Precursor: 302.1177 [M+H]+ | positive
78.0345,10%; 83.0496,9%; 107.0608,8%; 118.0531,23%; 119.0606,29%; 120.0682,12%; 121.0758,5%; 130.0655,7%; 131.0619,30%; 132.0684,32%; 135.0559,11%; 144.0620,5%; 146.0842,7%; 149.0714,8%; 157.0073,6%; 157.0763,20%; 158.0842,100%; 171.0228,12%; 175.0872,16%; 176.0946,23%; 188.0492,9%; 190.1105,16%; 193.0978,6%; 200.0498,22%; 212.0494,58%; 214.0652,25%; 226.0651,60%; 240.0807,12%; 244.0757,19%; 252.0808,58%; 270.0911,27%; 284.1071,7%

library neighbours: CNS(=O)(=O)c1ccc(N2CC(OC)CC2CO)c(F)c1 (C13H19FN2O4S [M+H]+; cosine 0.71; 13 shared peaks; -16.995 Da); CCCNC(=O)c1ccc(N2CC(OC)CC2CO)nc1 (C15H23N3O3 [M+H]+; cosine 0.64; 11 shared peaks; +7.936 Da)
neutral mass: 301.1096
formula: C12H19N3O4S
fragments: 252.0808 C11H14N3O2S+; 226.0651 C9H12N3O2S+; 212.0494 C8H10N3O2S+; 158.0842 C10H10N2+; 132.0684 C8H8N2+
rdbe: 5
smiles: CNS(=O)(=O)c1ccc(N2CC(OC)CC2CO)nc1
instrument: Bruker timsTOF Pro 2
collision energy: 40 eV
ccs: 170.3
